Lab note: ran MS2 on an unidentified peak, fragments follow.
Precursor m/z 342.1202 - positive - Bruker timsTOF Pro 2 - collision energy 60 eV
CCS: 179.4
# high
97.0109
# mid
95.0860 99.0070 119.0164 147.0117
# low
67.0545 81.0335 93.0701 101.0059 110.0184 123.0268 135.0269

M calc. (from [M+H]+): 342.1202 - 1.0073 = 341.1129 Da
Of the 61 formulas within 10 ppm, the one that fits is C16H23NO3S2 (+2.9 ppm, RDBE 6).
With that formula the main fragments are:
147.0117 C5H7O3S+, loss of C11H17NS
119.0164 C4H7O2S+, loss of C12H17NOS
110.0184 C6H6S+, loss of C10H18NO3S
97.0109 C5H5S+, loss of C11H19NO3S
95.0860 C7H11+, loss of C9H13NO3S2
81.0335 C5H5O+, loss of C11H19NO2S2
67.0545 C5H7+, loss of C11H17NO3S2
Product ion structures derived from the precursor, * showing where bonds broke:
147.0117 *C(=O)CC1CS(=O)(=O)C1
119.0164 *CC1CS(=O)(=O)C1
95.0860 *CC1(*)CCCCC1
67.0545 *CCCCC*
The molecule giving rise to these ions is O=C(CC1CS(=O)(=O)C1)NCC1(c2cccs2)CCCCC1 (C16H23NO3S2).
